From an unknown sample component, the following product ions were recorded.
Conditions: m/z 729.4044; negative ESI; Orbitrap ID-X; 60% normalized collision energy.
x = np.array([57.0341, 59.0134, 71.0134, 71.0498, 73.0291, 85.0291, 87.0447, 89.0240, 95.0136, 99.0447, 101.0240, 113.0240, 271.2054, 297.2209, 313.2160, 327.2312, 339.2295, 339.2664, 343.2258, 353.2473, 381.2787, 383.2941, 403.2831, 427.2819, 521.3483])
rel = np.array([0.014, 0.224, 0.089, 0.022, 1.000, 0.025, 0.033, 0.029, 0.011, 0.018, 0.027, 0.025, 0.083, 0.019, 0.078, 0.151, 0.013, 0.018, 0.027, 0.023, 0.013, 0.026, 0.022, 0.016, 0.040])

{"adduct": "[M+HCOO]-", "fragments": "327.2312 C22H31O2-, 73.0291 C3H5O2-, 59.0134 C2H3O2-", "diagnostic_ions": "59.0134 = acetate or sugar cross-ring ion", "formula": "C36H60O12", "groups": "ester; alcohol; glycoside; steroid-type tetracycle", "smiles": "C1(CO)OC(OC(=O)C2(C)C(O)CC(O)C34CC35CCC3(C)C(C(C)CC(O)C(O)C(C)(C)O)CCC3(C)C5CCC24)C(O)C(O)C1O"}
